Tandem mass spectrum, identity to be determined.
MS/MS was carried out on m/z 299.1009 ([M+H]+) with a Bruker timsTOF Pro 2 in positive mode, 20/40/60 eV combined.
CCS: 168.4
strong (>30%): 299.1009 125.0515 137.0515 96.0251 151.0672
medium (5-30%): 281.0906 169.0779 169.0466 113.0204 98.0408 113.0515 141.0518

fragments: 281.0906 C14H12F3N2O+, 113.0515 C5H6FN2+
formula: C14H13F3N2O2
groups: alcohol, aniline nitrogen, benzene ring, pyridine, aryl fluoride
smiles: OC(CNc1ccc(F)cn1)COc1ccc(F)c(F)c1
name: 1-(3,4-difluorophenoxy)-3-[(5-fluoropyridin-2-yl)amino]propan-2-ol
